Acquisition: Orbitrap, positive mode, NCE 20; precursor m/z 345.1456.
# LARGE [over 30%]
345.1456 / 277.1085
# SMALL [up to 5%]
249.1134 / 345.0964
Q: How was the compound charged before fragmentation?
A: [M+H]+
Q: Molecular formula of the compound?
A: C19H16N6O
Q: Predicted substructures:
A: amide; benzene ring; pyridine; pyrazole
Q: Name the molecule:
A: 4-[(1H-pyrazol-1-yl)methyl]-N-[3-(pyridin-4-yl)-1H-pyrazol-5-yl]benzamide
Q: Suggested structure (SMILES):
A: O=C(Nc1cc(-c2ccncc2)[nH]n1)c1ccc(Cn2cccn2)cc1
